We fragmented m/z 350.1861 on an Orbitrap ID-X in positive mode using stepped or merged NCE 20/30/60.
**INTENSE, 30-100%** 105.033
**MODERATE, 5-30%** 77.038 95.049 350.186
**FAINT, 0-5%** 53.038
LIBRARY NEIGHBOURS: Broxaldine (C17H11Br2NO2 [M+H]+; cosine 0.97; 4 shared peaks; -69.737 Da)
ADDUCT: [M+H]+
FORMULA: C21H23N3O2
FRAGMENTS: 105.033 C7H5O+; 77.038 C6H5+
GROUPS: benzene ring, indole
SMILES: CCCCCCn1c(O)c(N=NC(=O)c2ccccc2)c2ccccc21
